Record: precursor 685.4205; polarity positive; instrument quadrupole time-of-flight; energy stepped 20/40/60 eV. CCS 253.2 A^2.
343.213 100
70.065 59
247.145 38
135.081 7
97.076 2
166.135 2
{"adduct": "[2M+H]+", "formula": "C19H26N4O2", "groups": "methoxy, urea, benzene ring, pyrrolidine, pyrazole", "smiles": "C1CC(c2c(C)n[nH]c2C)N(C(=O)NCc2ccc(OC)c(C)c2)C1"}
